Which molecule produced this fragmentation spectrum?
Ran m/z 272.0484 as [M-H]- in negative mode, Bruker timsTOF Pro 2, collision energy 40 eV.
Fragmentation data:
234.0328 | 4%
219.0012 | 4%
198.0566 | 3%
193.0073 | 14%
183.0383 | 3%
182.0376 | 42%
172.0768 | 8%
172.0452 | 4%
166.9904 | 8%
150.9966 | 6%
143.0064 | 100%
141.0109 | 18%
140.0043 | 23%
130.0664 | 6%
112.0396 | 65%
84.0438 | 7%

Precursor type [M-H]-; M(neutral) = 272.0484 + 1.0073 = 273.0557 Da.
Formula: C12H13ClFNO3, -4.1 ppm, RDBE 6 (one of 38 candidates at 10 ppm).
Interpretation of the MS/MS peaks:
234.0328 C12H9ClNO2-, loss of FH3O
182.0376 C9H9ClNO-, loss of C3H3FO2
172.0768 C11H10NO-, loss of CH2ClFO2
143.0064 C7H5ClF-, loss of C5H7NO3
112.0396 C5H6NO2-, loss of C7H6ClFO
84.0438 C4H6NO-, loss of C8H6ClFO2
Record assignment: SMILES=CC(=O)N(Cc1c(F)cccc1Cl)C(C)C(=O)O; formula=C12H13ClFNO3
